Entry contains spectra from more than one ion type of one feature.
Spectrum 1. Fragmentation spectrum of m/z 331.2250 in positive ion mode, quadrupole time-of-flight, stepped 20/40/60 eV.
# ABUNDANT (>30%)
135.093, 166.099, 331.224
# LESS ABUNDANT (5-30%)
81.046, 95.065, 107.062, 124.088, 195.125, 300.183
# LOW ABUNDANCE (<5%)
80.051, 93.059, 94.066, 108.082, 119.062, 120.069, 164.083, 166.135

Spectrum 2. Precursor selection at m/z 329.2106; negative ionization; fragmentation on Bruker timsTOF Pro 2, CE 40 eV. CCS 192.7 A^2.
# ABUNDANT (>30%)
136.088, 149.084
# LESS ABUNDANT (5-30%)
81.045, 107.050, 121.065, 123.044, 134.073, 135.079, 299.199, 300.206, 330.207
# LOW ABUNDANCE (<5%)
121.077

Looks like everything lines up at 330.2177 from 331.2250 as [M+H]+, 330.2179 from 329.2106 as [M-H]- neutral.
What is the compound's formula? C17H26N6O. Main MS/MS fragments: from the [M-H]- precursor, 300.206 C16H24N6-; 149.084 C7H9N4-; 136.088 C7H10N3-; 134.073 C7H8N3-; 81.045 C4H5N2-. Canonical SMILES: Cc1n[nH]c(C2CCOC2CN(C)Cc2ccnn2CC2CC2)n1.
